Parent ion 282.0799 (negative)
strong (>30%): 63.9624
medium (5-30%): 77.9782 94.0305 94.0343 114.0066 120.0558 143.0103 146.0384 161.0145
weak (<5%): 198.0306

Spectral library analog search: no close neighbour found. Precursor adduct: [M-H]-. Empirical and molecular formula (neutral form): C13H17NO4S. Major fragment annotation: 161.0145 C5H7NO3S-, 94.0343 C2H8NOS-, 63.9624 O2S-. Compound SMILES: COc1cccc(CS(=O)(=O)CC(=O)NC2CC2)c1. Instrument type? Bruker timsTOF Pro 2. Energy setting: 40 eV. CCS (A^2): 160.8.
